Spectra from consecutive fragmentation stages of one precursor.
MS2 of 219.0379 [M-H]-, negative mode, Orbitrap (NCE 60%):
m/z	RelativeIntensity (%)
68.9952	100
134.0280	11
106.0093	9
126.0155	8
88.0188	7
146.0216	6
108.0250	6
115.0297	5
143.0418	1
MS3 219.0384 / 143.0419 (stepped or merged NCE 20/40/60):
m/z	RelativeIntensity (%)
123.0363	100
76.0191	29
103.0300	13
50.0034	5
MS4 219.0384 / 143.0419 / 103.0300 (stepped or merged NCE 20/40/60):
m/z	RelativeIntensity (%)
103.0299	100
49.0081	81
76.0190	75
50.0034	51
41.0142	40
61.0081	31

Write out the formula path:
C8H6F3N2O2-, minus C2HFO2 gives C6H5F2N2-, minus F2H2 gives C6H3N2-
FORMULA: C8H7F3N2O2
SMILES: O=C(O)CNc1ccc(C(F)(F)F)cn1
